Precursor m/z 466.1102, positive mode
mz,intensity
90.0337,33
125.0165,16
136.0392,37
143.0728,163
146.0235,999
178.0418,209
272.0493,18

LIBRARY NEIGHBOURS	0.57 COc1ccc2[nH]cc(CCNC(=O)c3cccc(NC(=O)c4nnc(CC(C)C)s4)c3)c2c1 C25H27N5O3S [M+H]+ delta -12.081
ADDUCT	[M+H]+
CANDIDATE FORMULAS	C23H20ClN5O2S (+0.6 ppm), C28H17ClFN3O (-3.2 ppm), C13H27Cl2FN7O2PS (-3.5 ppm); 169 CHNOPSFCl formulas within 5 ppm
FORMULA	C23H20ClN5O2S
FRAGMENTS	178.0418 C10H9ClN+; 146.0235 C8H4NO2+; 143.0728 C10H9N+; 90.0337 C6H4N+
RDBE	16
GROUPS	amide; benzene ring; indole; aryl chloride
NAME	N-(3-{[2-(5-CHLORO-1H-INDOL-3-YL)ETHYL]CARBAMOYL}PHENYL)-5-CYCLOPROPYL-1,3,4-THIADIAZOLE-2-CARBOXAMIDE
SMILES	O=C(NCCc1c[nH]c2ccc(Cl)cc12)c1cccc(NC(=O)c2nnc(C3CC3)s2)c1
INSTRUMENT	Orbitrap ID-X
COLLISION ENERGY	NCE 60%
